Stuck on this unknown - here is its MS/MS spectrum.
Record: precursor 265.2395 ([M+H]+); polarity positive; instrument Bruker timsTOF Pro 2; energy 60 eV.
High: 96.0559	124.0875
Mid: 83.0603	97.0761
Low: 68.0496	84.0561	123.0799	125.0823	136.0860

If [M+H]+ is correct, the neutral compound is 265.2395 - 1.0073 = 264.2322 Da.
2 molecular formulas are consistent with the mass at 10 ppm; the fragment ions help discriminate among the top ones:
C12H29FN4O -1.2 ppm, 0%
C15H28N4 +3.1 ppm, 100%
C15H28N4 (+3.1 ppm, RDBE 4) gives the best fit to the product ions.
With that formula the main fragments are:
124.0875 C6H10N3+, loss of C9H19N
96.0559 C4H6N3+, loss of C11H23N
Explained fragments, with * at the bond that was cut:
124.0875 *Cc1nnc2n1CCC2
Formula C15H28N4 - structure CC(C)C(CNCCc1nnc2n1CCC2)C(C)C.
